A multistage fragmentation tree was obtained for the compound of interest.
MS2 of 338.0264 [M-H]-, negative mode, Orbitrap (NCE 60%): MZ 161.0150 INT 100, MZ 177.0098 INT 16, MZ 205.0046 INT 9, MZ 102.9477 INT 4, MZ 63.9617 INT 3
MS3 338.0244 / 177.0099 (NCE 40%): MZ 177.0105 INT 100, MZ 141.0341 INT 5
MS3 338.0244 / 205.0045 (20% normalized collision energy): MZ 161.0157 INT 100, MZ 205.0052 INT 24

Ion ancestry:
C15H13ClNO4S-, minus C10H6Cl gives C5H7NO4S-
Identify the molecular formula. C15H14ClNO4S. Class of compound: Naphthalene sulfonic acids and derivatives. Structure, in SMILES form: O=C(O)C1CCCN1S(=O)(=O)c1cccc2cccc(Cl)c12.
